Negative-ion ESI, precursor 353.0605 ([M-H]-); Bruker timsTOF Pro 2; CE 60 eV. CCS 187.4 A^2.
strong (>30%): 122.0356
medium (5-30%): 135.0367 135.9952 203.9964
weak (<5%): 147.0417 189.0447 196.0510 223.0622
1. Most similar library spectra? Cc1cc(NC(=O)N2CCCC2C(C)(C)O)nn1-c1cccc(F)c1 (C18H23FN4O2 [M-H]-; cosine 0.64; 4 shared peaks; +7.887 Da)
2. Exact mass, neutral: 354.0684
3. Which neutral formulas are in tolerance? C18H12ClFN4O (-1.7 ppm), C20H15ClO4 (+5.3 ppm), C12H14ClF3N4O3 (-8.1 ppm), C11H15FN2O10 (-9.3 ppm); 137 CHNOPSFCl formulas within 10 ppm
4. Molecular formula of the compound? C18H12ClFN4O
5. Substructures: amide; nitrile; benzene ring; pyrazole; aryl fluoride; aryl chloride
6. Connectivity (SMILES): Cc1cc(NC(=O)c2ccc(C#N)c(Cl)c2)nn1-c1cccc(F)c1
